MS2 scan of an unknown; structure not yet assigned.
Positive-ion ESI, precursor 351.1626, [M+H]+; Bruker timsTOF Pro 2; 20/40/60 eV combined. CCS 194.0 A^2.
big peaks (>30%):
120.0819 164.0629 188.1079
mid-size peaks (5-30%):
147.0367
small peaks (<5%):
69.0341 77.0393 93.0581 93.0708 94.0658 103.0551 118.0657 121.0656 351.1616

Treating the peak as [M+H]+ leaves a neutral of 351.1626 - 1.0073 = 350.1553 Da.
Of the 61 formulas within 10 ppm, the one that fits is C20H19FN4O (+3.0 ppm, RDBE 13).
Breaking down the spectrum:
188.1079 C12H14NO+, loss of C8H6FN3
164.0629 C8H7FN3+, loss of C12H13NO
147.0367 C8H4FN2+, loss of C12H16N2O
Proposed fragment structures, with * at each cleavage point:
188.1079 *C(C)c1ccc(NC(=O)C2CC2)cc1
164.0629 *Nc1ncnc2c(F)cccc12
147.0367 *c1ncnc2c(F)cccc12
Hit: N-(4-{1-[(8-fluoroquinazolin-4-yl)amino]ethyl}phenyl)cyclopropanecarboxamide, C20H19FN4O, CC(Nc1ncnc2c(F)cccc12)c1ccc(NC(=O)C2CC2)cc1
